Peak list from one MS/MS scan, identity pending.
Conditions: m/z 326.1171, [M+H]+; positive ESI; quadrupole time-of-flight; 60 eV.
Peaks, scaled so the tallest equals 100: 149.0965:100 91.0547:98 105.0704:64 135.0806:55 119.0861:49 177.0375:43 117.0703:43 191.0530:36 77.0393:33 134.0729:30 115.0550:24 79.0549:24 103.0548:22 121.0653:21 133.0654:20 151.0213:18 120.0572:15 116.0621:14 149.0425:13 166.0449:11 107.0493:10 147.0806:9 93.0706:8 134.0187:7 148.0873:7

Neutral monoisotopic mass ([M+H]+): 326.1171 - 1.0073 = 325.1098 Da
How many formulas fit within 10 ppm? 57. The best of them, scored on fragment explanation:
C12H13F2N7O2 -0.2 ppm, 100%
C14H19N3O4S +0.6 ppm, 100%
C15H15N7S -3.5 ppm, 100%
C15H20FN3S2 +4.8 ppm, 100%
Both C14H19N3O4S and C15H15N7S account for the product ions equally. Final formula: C14H19N3O4S (+0.6 ppm, RDBE 7).
Identify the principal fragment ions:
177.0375 C10H9OS+, loss of C4H11N3O3
149.0965 C10H13O+, loss of C4H7N3O3S
119.0861 C9H11+, loss of C5H9N3O4S
117.0703 C9H9+, loss of C5H11N3O4S
105.0704 C8H9+, loss of C6H11N3O4S
91.0547 C7H7+, loss of C7H13N3O4S; benzyl/tropylium
77.0393 C6H5+, loss of C8H15N3O4S; phenyl
This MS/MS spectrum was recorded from COc1cc(C(C)C)c(S(=O)(=O)Nc2nonc2C)cc1C, which has the formula C14H19N3O4S.
